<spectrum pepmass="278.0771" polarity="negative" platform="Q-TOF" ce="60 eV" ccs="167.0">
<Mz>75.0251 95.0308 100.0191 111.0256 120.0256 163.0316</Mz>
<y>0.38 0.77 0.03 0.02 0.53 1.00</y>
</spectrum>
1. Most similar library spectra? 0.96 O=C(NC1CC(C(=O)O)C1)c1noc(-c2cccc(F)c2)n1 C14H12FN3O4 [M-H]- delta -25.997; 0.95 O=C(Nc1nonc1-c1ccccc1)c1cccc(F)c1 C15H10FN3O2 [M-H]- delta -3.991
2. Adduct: [M-H]-
3. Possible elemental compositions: C13H14FN3OS (+0.8 ppm), C11H19FNO2PS (-5.2 ppm), C13H17N3S2 (-7.2 ppm), C7H16F3N3O3S (-7.4 ppm); 29 CHNOPSFCl formulas within 10 ppm
4. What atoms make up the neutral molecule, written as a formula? C13H14FN3OS
5. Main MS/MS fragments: 120.0256 C7H3FN-, 100.0191 C7H2N-, 95.0308 C6H4F-
6. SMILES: CC(C)(C)c1nsc(NC(=O)c2cccc(F)c2)n1
7. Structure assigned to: N-(3-tert-butyl-1,2,4-thiadiazol-5-yl)-3-fluorobenzamide
